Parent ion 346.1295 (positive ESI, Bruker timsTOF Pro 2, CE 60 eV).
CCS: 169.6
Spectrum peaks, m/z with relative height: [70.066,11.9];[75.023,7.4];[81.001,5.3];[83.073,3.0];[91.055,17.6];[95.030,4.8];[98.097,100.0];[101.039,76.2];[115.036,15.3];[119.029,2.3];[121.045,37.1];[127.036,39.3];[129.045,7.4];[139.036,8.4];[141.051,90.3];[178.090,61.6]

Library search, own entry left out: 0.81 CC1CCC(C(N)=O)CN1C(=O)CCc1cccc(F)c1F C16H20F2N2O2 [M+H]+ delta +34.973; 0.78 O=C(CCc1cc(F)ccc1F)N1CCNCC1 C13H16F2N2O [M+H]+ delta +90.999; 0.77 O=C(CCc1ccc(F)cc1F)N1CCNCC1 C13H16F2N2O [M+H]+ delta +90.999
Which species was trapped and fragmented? [M+H]+
Formulas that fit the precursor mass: C16H21F2NO3S (+3.5 ppm), C12H21F2NO8 (-3.8 ppm), C15H21ClFN3O3 (-9.6 ppm); 63 CHNOPSFCl formulas within 10 ppm
Top-ranked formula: C16H21F2NO3S
Fragment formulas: 178.090 C7H16NO2S+, 141.051 C8H7F2+, 127.036 C7H5F2+, 101.039 C8H5+, 98.097 C6H12N+
Compound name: 3-(2,3-difluorophenyl)-N-(2-methanesulfonylcyclopentyl)-N-methylpropanamide
Please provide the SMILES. CN(C(=O)CCc1cccc(F)c1F)C1CCCC1S(C)(=O)=O
